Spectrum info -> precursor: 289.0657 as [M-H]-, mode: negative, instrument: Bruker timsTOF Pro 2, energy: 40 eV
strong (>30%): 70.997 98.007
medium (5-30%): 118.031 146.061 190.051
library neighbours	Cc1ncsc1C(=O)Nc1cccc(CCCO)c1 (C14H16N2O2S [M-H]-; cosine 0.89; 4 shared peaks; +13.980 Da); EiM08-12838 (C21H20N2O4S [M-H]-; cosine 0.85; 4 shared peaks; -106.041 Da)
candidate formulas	C22H10O (-0.6 ppm), C12H8F2N6O (+0.7 ppm), C14H14N2O3S (+1.6 ppm), C10H18F3O2PS (+4.3 ppm), C7H17ClFN4O3P (+6.5 ppm); 55 CHNOPSFCl formulas within 10 ppm
formula	C14H14N2O3S
fragments	190.051 C10H8NO3-, 146.061 C9H8NO-, 118.031 C7H4NO-, 98.007 C4H4NS-
smiles	Cc1ncsc1C(=O)Nc1ccc(CCC(=O)O)cc1
